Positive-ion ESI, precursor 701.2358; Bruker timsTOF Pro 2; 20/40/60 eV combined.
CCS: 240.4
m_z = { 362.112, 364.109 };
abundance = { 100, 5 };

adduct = [2M+Na]+
formula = C13H20F3N3O2S
rdbe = 4
